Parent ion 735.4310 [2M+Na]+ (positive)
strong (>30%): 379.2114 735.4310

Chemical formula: C20H28N4O2. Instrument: Bruker timsTOF Pro 2. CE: 20 eV. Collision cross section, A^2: 285.7.
